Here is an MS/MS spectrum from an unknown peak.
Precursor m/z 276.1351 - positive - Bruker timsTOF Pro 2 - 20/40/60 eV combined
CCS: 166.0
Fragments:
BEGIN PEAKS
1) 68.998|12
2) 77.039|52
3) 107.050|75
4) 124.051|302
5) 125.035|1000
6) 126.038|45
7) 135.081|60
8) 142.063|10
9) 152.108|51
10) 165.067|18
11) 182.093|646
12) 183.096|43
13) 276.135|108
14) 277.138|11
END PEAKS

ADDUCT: [M+H]+
FORMULA: C14H17N3O3
SMILES: Cc1n[nH]c(C(=O)NC(C)COc2ccccc2)c1O
NAME: 4-hydroxy-3-methyl-N-(1-phenoxypropan-2-yl)-1H-pyrazole-5-carboxamide
